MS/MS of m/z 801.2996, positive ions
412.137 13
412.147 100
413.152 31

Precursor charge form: [2M+Na]+. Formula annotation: C17H22F3N3O4. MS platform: Bruker timsTOF Pro 2. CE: 20 eV. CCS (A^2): 264.1.
